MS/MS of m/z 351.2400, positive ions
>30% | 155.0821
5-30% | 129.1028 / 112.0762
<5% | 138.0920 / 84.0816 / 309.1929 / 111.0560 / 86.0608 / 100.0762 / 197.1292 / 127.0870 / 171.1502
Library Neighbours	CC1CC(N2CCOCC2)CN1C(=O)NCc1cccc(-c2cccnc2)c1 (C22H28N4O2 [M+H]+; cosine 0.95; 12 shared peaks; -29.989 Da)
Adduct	[M+H]+
Neutral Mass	350.2318
Formula	C18H30N4O3
Fragments	155.0821 C7H11N2O2+, 129.1028 C6H13N2O+, 112.0762 C6H10NO+
Smiles	Cc1noc(C)c1C(C)CNC(=O)N1CC(N2CCOCC2)CC1C
Instrument	Bruker timsTOF Pro 2
Collision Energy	40 eV
Ccs	173.8
